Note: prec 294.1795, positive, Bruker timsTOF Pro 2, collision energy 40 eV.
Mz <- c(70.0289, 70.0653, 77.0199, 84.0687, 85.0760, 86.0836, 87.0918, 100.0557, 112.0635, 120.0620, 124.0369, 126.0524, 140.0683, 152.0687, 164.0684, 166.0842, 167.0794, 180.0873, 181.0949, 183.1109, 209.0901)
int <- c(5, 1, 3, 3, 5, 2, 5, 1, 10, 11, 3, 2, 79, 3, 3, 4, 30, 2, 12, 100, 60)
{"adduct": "[M+H]+", "candidate_formulas": "C15H26ClF2N (+0.1 ppm), C13H22F3N3O (+2.5 ppm), C10H24ClN7O (-2.9 ppm), C8H23N9OS (-8.2 ppm); 14 CHNOPSFCl formulas within 10 ppm", "formula": "C13H22F3N3O", "fragments": "209.0901 C8H12F3N2O+, 183.1109 C7H14F3N2+, 140.0683 C5H9F3N+", "groups": "tertiary amine; urea; piperazine; trifluoromethyl", "smiles": "CC(N1CCN(C(=O)NCCC2CC2)CC1)C(F)(F)F"}
